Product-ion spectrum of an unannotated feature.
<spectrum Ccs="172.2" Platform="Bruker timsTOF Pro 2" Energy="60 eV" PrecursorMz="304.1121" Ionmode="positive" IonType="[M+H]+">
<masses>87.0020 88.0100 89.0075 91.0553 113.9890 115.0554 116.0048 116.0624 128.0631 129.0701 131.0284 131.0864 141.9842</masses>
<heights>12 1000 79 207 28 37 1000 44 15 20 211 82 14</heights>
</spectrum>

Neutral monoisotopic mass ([M+H]+): 304.1121 - 1.0073 = 303.1048 Da
44 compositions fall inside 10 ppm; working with C15H17N3O2S (+2.2 ppm; RDBE 9).
Given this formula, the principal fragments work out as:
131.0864 C10H11+, loss of C5H7N3O2S
131.0284 C4H7N2OS+, loss of C11H11NO
116.0624 C9H8+, loss of C6H10N3O2S
116.0048 C3H4N2OS+, loss of C12H14NO
115.0554 C9H7+, loss of C6H11N3O2S
91.0553 C7H7+, loss of C8H11N3O2S; benzyl/tropylium
88.0100 C2H4N2S+, loss of C13H14NO2
Assign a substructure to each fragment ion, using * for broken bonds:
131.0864 *C1CCc2ccccc2C1
131.0284 *Nc1ncc(OC)s1
116.0624 *CCc1ccccc1C*
116.0048 *Nc1ncc(O*)s1
Formula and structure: C15H17N3O2S; COc1cnc(NC(=O)NC2CCc3ccccc3C2)s1
